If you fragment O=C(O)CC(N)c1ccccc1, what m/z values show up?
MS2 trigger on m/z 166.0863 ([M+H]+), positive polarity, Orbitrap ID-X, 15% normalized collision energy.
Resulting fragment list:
masses: [107.049, 131.049, 149.059, 166.086]
heights: [100, 7, 23, 2]
annotation: [null, "C9H7O+", "C9H9O2+", "C9H12NO2+"]
